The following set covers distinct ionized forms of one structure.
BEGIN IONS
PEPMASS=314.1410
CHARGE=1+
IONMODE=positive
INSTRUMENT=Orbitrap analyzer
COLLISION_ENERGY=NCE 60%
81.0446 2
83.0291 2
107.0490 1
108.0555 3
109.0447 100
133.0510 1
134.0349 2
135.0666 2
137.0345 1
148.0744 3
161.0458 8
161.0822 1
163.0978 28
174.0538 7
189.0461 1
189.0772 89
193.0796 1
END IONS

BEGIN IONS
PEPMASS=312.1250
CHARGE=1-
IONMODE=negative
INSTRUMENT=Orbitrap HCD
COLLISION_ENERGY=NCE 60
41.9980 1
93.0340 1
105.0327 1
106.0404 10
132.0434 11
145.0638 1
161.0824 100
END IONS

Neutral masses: 313.1337 from 314.1410 as [M+H]+; 313.1323 from 312.1250 as [M-H]-.
Formula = C16H16FN5O
Fragments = from the [M-H]- precursor, 161.0824 C8H9N4-, 132.0434 C6H4N4-
Name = 3-{2-ETHYL-[1,2,4]TRIAZOLO[1,5-A]PYRIDIN-8-YL}-1-[(4-FLUOROPHENYL)METHYL]UREA
Smiles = CCc1nc2c(NC(=O)NCc3ccc(F)cc3)cccn2n1
